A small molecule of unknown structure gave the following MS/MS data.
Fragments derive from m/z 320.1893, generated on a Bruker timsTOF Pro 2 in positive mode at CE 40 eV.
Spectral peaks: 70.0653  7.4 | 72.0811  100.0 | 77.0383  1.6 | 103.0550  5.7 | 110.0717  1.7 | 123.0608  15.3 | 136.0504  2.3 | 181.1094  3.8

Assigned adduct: [M+H]+. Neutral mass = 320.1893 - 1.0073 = 319.1820 Da.
17 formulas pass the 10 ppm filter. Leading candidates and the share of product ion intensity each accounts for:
C13H23F2N5O2 +0.1 ppm, 94%
C16H22FN5O +3.7 ppm, 100%
C11H25N7O2S +9.3 ppm, 94%
We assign C16H22FN5O, which fits the MS/MS peaks best (+3.7 ppm; RDBE = 8).
Can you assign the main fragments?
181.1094 C8H13N4O+, loss of C8H10FN
123.0608 C8H8F+, loss of C8H15N5O
72.0811 C4H10N+, loss of C12H13FN4O
70.0653 C4H8N+, loss of C12H15FN4O
Bond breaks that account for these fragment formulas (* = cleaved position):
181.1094 *C(=O)Nc1ccn(CCN(C)C)n1
123.0608 *CCc1cccc(F)c1
72.0811 *CCN(C)C
70.0653 *CCN(C)C
The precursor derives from 3-{1-[2-(dimethylamino)ethyl]-1H-pyrazol-3-yl}-1-[2-(3-fluorophenyl)ethyl]urea (C16H22FN5O), SMILES c1ccc(F)cc1CCNC(=O)Nc1ccn(CCN(C)C)n1.
